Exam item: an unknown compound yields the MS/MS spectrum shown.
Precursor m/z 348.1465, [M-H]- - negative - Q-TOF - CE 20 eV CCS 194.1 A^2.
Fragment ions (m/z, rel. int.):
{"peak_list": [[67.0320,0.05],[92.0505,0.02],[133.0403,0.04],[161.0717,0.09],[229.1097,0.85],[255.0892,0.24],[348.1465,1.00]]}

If [M-H]- is correct, the neutral compound is 348.1465 + 1.0073 = 349.1538 Da.
formula_candidates=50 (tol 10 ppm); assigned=C19H19N5O2; error=-0.3 ppm; rdbe=13
MS2 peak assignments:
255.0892 C13H11N4O2-, loss of C6H7N
229.1097 C12H13N4O-, loss of C7H5NO
161.0717 C9H9N2O-, loss of C10H9N3O
133.0403 C7H5N2O-, loss of C12H13N3O
67.0320 C3H3N2-, loss of C16H15N3O2
The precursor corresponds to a C19H19N5O2 species with structure O=C(CCn1cccn1)Nc1ccc(NC(=O)Nc2ccccc2)cc1.
